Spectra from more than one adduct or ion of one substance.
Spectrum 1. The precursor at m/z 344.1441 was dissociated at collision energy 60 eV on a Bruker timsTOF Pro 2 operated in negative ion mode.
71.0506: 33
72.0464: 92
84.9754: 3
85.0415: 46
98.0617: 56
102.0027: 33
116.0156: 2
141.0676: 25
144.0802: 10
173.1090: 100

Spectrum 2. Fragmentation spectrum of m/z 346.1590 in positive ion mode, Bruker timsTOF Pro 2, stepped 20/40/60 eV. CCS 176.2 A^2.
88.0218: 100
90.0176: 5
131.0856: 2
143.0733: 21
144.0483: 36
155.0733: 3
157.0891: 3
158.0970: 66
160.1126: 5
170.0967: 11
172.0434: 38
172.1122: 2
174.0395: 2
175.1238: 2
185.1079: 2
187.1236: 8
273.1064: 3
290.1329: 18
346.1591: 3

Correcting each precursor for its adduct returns 345.1514 from 344.1441 as [M-H]-; 345.1517 from 346.1590 as [M+H]+.
What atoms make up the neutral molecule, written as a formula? C18H23N3O2S. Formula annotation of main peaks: from the [M-H]- precursor, 173.1090 C11H13N2-; 102.0027 C3H4NOS-; 98.0617 C5H8NO-; 72.0464 C3H6NO-; 71.0506 C4H7O-. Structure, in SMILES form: c1[nH]c2cc(C)ccc2c1CCNC(=O)C1CSCN1C(=O)CC.
